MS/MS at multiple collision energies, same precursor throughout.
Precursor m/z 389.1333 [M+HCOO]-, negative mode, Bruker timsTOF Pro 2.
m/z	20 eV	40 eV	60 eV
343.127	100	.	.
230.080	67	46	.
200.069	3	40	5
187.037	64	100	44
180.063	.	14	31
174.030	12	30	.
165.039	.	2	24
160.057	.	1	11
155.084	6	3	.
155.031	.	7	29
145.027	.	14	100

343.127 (C16H18F3N2O3-) rules the low-energy spectrum, and 145.027 (C7H4F3-) rules the high-energy one.
1. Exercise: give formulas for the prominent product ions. 343.127 C16H18F3N2O3-, 230.080 C11H11F3NO-, 200.069 C10H9F3N-, 187.037 C9H6F3O-, 180.063 C10H8F2N-, 174.030 C8H5F3O-, 165.039 C9H5F2N-, 155.031 C8H5F2O-
2. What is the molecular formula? C16H19F3N2O3
3. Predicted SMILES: O=C(NC1CCOC1)N1CCOC(c2ccc(C(F)(F)F)cc2)C1
